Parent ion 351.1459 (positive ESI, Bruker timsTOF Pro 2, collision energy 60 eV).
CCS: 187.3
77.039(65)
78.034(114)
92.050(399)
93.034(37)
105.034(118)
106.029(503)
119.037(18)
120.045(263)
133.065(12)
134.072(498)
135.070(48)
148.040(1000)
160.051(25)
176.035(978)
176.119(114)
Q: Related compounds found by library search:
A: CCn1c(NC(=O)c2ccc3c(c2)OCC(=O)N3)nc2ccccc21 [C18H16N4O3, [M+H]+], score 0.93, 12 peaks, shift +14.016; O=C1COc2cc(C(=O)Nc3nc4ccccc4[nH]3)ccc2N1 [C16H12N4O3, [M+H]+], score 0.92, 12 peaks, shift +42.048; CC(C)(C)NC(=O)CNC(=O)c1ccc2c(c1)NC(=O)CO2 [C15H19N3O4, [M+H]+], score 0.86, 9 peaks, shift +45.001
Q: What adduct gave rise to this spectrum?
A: [M+H]+
Q: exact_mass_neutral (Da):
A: 350.1379
Q: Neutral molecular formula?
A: C19H18N4O3
Q: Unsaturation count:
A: 13
Q: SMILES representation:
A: CCCn1c(NC(=O)c2ccc3c(c2)OCC(=O)N3)nc2ccccc21
